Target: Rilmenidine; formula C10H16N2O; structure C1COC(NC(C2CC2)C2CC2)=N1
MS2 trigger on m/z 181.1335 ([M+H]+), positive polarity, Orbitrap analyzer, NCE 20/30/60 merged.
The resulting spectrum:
m/z 41.0385 (int. 8)(C3H5+) 53.0384 (int. 4)(C4H5+) 55.0541 (int. 39)(C4H7+) 65.0384 (int. 7)(C5H5+) 67.0540 (int. 74)(C5H7+) 87.0550 (int. 8)(C3H7N2O+) 91.0540 (int. 5)(C7H7+) 93.0696 (int. 16)(C7H9+) 95.0489 (int. 4) 95.0853 (int. 100)(C7H11+) 99.0551 (int. 13)(C4H7N2O+) 181.1338 (int. 47)(C10H17N2O+)
